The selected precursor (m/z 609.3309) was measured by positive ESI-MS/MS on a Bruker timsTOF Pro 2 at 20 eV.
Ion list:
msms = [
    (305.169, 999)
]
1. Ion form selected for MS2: [2M+H]+
2. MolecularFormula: C17H24N2OS
3. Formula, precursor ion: C34H49N4O2S2+
